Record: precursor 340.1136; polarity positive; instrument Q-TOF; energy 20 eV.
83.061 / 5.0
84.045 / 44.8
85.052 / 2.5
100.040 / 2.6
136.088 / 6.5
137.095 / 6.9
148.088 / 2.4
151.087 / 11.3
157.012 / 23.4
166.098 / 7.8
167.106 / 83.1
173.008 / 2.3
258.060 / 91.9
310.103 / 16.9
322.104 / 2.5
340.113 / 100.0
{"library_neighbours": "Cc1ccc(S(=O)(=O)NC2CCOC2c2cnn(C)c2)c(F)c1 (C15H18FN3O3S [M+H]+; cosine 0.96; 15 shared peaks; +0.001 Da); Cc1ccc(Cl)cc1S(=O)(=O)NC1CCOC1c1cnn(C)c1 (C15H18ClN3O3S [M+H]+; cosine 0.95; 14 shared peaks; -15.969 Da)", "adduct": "[M+H]+", "formula": "C15H18FN3O3S", "precursor_ion": "C15H19FN3O3S+", "fragments": "310.103 C14H17FN3O2S+; 258.060 C11H13FNO3S+; 157.012 C7H6FOS+; 84.045 C4H6NO+; 83.061 C4H7N2+", "smiles": "Cc1ccc(F)c(S(=O)(=O)NC2CCOC2c2cnn(C)c2)c1", "name": "2-fluoro-5-methyl-N-[(2R,3S)-2-(1-methyl-1H-pyrazol-4-yl)oxolan-3-yl]benzene-1-sulfonamide"}
